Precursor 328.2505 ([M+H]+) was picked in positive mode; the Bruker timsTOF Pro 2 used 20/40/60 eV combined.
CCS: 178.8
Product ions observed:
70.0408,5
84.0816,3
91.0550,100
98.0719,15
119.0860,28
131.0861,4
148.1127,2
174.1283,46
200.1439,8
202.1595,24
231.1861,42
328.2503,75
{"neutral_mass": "327.2423", "fragments": "231.1861 C15H23N2+, 202.1595 C14H20N+, 174.1283 C12H16N+, 119.0860 C9H11+, 91.0550 C7H7+", "formula": "C19H29N5", "rdbe": "8", "groups": "secondary amine, tertiary amine, benzene ring, piperidine", "smiles": "CCn1cnnc1CNC1CCN(C(C)Cc2ccccc2)CC1"}
